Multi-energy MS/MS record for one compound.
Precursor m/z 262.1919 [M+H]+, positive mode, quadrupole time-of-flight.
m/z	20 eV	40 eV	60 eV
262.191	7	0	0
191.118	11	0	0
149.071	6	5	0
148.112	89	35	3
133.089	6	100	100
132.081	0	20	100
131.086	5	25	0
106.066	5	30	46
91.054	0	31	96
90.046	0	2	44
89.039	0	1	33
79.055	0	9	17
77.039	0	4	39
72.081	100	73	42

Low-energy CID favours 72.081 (C4H10N+), whereas high-energy CID favours 132.081 (C9H10N+).
Fragment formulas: 191.118 C11H15N2O+; 148.112 C10H14N+; 133.089 C9H11N+; 132.081 C9H10N+; 131.086 C10H11+; 106.066 C7H8N+; 91.054 C7H7+; 90.046 C7H6+. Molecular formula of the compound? C15H23N3O. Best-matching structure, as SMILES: CC(C)Nc1cccc(CNC(=O)N(C)C2CC2)c1.
